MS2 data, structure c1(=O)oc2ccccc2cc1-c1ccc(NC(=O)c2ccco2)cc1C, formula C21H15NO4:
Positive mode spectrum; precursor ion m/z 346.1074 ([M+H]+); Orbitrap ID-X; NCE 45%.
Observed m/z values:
|m/z|Intensität|Zuordnung|
|---:|---:|---:|
|69.033|4.9|C4H5O+|
|91.054|2.4|C7H7+|
|95.012|100.0|C5H3O2+|
|179.085|2.7|C14H11+|
|191.085|2.3|C15H11+|
|197.095|4.9||
|207.080|3.2|C15H11O+|
|222.091|8.9|C15H12NO+|
|223.075|3.1|C15H11O2+|
|234.091|15.5|C16H12NO+|
|235.075|33.8|C16H11O2+|
|250.086|49.6|C16H12NO2+|
|253.085|2.6||
|278.081|18.0|C17H12NO3+|
|290.119|3.1||
|300.102|5.8|C20H14NO2+|
|328.097|10.6|C21H14NO3+|
|346.107|3.9|C21H16NO4+|
